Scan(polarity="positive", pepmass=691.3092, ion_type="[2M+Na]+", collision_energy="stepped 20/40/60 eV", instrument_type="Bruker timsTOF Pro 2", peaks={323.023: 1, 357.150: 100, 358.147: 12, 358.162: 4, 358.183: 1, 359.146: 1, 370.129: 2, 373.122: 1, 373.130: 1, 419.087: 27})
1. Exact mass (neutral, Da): 334.1605
2. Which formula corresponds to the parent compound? C17H20F2N4O
3. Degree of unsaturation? 9
